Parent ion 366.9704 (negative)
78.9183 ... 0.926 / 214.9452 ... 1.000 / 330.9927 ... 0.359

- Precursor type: [M+Cl]-
- Empirical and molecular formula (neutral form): C11H13BrN2O5
- State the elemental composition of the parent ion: C11H13BrClN2O5-
- Peak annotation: 330.9927 C11H12BrN2O5-, 214.9452 C6H4BrN2O2-, 78.9183 Br-
- Informative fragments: 78.9183 = bromide
- Molecule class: Nucleosides, nucleotides, and analogues > Pyrimidine nucleosides > Pyrimidine 2-deoxyribonucleosides
- Structural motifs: alcohol, pyrimidine
- Which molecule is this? Brivudine
- 2D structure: O=c1[nH]c(=O)n(C2CC(O)C(CO)O2)cc1C=CBr
- Which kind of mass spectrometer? Orbitrap ID-X
- Collision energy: 20% (normalized)
